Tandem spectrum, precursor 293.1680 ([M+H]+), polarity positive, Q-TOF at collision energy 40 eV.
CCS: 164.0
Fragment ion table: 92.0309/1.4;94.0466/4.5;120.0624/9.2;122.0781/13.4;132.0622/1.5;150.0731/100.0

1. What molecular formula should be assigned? C13H22F2N2O3
2. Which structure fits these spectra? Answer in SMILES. O=C(NCC1CCCCO1)C1COCCN1CC(F)F
